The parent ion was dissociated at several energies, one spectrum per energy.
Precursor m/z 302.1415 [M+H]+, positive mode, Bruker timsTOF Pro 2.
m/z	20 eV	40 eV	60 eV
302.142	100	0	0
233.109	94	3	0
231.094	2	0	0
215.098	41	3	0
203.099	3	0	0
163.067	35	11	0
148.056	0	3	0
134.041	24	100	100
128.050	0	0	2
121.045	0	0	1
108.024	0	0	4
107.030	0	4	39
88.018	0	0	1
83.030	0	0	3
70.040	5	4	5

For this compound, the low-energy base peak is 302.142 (C15H17FN5O+) and the high-energy base peak is 134.041 (C8H5FN+).
Product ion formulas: 233.109 C13H14FN2O+; 215.098 C13H12FN2+; 163.067 C9H8FN2+; 134.041 C8H5FN+; 107.030 C7H4F+. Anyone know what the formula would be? C15H16FN5O. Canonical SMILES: N#Cc1ccc(F)c(CN2CCC(O)(Cn3ccnn3)C2)c1. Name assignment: 4-fluoro-3-({3-hydroxy-3-[(1H-1,2,3-triazol-1-yl)methyl]pyrrolidin-1-yl}methyl)benzonitrile.
